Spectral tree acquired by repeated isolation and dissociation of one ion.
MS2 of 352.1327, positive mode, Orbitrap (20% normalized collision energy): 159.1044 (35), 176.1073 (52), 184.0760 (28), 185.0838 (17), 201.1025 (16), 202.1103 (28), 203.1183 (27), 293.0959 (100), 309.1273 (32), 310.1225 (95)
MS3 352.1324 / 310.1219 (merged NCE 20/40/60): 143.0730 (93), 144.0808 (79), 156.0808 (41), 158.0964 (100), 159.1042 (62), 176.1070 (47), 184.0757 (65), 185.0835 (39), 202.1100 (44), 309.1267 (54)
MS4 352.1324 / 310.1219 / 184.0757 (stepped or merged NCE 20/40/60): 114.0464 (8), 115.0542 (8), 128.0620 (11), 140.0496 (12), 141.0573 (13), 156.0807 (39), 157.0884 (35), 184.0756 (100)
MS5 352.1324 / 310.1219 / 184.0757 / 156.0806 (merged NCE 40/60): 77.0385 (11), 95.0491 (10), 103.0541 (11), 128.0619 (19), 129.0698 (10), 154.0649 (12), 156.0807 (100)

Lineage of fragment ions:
C16H22N3O4S+, minus C2H2O gives C14H20N3O3S+, minus C2H10N2O2S gives C12H10NO+, minus CO gives C11H10N+
adduct: [M+H]+
formula: C16H21N3O4S
smiles: CCNS(=O)(=O)c1cc(-c2c(CC)noc2NC(C)=O)ccc1C
name: N-{3-ETHYL-4-[3-(ETHYLSULFAMOYL)-4-METHYLPHENYL]-1,2-OXAZOL-5-YL}ACETAMIDE
